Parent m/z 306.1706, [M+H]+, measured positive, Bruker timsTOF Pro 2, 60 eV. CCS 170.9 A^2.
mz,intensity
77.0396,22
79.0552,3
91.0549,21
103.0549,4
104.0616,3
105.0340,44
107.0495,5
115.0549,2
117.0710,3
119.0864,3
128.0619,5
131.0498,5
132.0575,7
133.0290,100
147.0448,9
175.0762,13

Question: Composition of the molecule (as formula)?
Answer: C17H23NO4
Question: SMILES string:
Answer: c12cccc(C(=O)N(CCC(=O)O)C(C)C)c1OC(C)(C)C2
